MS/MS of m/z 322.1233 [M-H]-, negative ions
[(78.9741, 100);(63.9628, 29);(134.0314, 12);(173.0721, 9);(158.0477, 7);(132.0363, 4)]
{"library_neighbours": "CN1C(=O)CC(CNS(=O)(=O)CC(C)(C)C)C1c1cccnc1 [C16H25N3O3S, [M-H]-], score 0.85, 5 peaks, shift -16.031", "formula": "C15H21N3O3S", "fragments": "173.0721 C10H9N2O-; 158.0477 C9H6N2O-; 132.0363 C4H8N2OS-; 78.9741 HNO2S-; 63.9628 O2S-", "groups": "lactam; sulfonamide; pyridine", "smiles": "CN1C(=O)CC(CNS(=O)(=O)CC2CC2)C1c1ccncc1", "instrument": "Bruker timsTOF Pro 2", "collision_energy": "60 eV", "ccs": "177.2"}
